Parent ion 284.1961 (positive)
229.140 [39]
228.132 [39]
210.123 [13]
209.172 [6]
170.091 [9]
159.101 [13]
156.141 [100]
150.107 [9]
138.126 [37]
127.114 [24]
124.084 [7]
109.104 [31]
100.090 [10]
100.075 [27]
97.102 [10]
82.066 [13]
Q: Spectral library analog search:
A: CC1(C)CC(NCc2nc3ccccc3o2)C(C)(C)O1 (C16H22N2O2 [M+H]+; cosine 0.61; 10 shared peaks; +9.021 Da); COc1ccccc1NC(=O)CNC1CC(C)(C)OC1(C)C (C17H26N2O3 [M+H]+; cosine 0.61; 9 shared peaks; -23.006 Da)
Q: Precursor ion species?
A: [M+H]+
Q: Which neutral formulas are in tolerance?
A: C12H27F2N3S (-1.9 ppm), C14H25N3O3 (-2.7 ppm), C14H28ClF2N (+3.5 ppm); 9 CHNOPSFCl formulas within 10 ppm
Q: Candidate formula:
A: C14H25N3O3
Q: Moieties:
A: methoxy, secondary amine
Q: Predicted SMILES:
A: COC(C)c1noc(CNC2CC(C)(C)OC2(C)C)n1
Q: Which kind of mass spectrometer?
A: Bruker timsTOF Pro 2
Q: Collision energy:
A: 20 eV
Q: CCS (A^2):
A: 170.4
